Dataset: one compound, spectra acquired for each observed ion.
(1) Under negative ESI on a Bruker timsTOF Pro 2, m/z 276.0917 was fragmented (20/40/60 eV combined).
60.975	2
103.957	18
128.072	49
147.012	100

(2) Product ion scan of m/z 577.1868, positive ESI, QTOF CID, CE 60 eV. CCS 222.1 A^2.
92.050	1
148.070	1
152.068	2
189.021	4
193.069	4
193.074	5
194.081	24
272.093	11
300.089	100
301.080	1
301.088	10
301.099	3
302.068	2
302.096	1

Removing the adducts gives 277.0990 from 276.0917 as [M-H]-, 277.0988 from 577.1868 as [2M+Na]+.
{"formula": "C11H19NO5S", "fragments": "from the [2M+Na]+ precursor, 300.089 C11H19NNaO5S+, 272.093 C10H19NNaO4S+", "smiles": "CC(C)S(=O)(=O)CC(=O)N1CCCC1(C)C(=O)O", "name": "2-methyl-1-[2-(propane-2-sulfonyl)acetyl]pyrrolidine-2-carboxylic acid"}
